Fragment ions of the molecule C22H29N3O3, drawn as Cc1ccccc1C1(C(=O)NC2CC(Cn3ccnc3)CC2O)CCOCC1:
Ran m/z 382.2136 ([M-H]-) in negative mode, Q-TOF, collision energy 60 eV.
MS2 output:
201.0917 100
156.0578 35
67.0287 10
141.0714 8
155.0855 5
117.0440 5
173.0958 5
202.1265 5
159.0780 3
